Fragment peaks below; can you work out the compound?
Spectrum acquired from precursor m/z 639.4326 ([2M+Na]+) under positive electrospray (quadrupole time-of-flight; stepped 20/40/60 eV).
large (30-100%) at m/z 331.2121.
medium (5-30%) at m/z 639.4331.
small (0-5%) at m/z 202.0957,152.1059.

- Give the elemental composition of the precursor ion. C32H56N8NaO4+
- Write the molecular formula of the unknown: C16H28N4O2
- Proposed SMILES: c1(NC(=O)N2CCCC(C)(O)CC2)ccn(CCC(C)C)n1
- Identity: 4-hydroxy-4-methyl-N-[1-(3-methylbutyl)-1H-pyrazol-3-yl]azepane-1-carboxamide
